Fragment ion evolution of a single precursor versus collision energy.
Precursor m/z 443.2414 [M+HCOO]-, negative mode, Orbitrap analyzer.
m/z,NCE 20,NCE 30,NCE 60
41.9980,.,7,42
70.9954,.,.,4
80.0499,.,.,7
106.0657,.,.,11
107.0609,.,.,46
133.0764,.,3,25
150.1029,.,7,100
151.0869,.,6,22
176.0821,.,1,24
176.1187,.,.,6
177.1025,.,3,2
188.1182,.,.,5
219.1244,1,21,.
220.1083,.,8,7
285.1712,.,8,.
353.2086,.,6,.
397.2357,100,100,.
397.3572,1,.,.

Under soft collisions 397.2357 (C21H29N6O2-) leads; under hard collisions 150.1029 (C8H12N3-) leads.
Q: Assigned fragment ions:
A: 397.2357 C21H29N6O2-; 219.1244 C11H15N4O-; 176.0821 C9H10N3O-; 151.0869 C8H11N2O-; 150.1029 C8H12N3-; 133.0764 C8H9N2-; 107.0609 C6H7N2-; 106.0657 C7H8N-
Q: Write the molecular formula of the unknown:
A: C21H30N6O2
Q: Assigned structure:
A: c12[nH]nc(C(=O)N3CCN(c4cc(C)nc(C(C)C)n4)CC3)c1CC(C)OC2C
